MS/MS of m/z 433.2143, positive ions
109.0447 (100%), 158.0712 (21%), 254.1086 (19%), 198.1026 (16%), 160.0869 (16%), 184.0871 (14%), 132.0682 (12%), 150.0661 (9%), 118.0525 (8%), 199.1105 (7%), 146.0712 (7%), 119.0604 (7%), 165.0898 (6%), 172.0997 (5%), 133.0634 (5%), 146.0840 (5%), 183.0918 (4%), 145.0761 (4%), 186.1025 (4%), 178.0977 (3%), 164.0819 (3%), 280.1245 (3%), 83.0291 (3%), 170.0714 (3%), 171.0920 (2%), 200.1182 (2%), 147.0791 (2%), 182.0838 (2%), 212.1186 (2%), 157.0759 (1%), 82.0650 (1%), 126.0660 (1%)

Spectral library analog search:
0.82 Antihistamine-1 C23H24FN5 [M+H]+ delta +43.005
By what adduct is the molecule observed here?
[M+H]+
Formula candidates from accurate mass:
C24H25FN6O (-0.8 ppm), C26H34ClFS (+3.8 ppm), C26H28N2O4 (+4.9 ppm); 66 CHNOPSFCl formulas within 5 ppm
Formula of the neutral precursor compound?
C24H25FN6O
Substructures:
benzene ring; piperidine; imidazole; pyrimidine; aryl fluoride
Assigned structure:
CN(c1nccc(=O)[nH]1)C1CCN(c2nc3ccccc3n2Cc2ccc(F)cc2)CC1
Identified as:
Mizolastine
Instrument:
Orbitrap ID-X
Which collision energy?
NCE 60%
